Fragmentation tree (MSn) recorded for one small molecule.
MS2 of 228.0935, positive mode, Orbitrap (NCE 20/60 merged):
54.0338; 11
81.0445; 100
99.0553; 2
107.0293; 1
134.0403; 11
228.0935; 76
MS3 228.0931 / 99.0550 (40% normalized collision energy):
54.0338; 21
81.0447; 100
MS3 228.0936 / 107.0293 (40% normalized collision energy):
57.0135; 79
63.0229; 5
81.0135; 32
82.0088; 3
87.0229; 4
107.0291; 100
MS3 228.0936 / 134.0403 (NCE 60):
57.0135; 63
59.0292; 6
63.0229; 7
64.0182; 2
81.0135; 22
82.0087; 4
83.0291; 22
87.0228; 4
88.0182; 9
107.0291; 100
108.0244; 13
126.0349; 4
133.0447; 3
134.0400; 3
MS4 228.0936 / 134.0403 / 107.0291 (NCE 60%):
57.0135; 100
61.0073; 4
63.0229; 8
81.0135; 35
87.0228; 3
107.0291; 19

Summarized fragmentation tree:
C13H11FN3+, minus C6H7N3 gives C7H4F+
C13H11FN3+, minus C5H6N2 gives C8H5FN+, minus CHN gives C7H4F+
Q: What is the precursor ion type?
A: [M+H]+
Q: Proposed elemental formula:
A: C13H10FN3
Q: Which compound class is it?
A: Benzene and substituted derivatives / Benzonitriles
Q: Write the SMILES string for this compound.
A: N#Cc1ccc(C2CCc3cncn32)c(F)c1
Q: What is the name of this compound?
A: osilodrostat
